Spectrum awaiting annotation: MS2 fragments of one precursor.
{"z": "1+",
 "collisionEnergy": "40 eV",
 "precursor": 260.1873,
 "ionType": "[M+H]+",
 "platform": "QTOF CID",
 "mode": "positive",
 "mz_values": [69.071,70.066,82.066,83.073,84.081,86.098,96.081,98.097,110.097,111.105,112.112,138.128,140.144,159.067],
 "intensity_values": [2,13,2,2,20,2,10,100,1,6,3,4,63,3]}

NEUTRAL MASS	259.1797
PRECURSOR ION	C14H22N5+
FRAGMENTS	140.144 C9H18N+; 98.097 C6H12N+; 84.081 C5H10N+
DIAGNOSTIC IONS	84.081 = tetrahydropyridinium (piperidine type)
FORMULA	C14H21N5
RDBE	7
GROUPS	tertiary amine; aniline nitrogen; nitrile; piperidine
SMILES	CCCCN1CCC(Nc2cnc(C#N)cn2)CC1
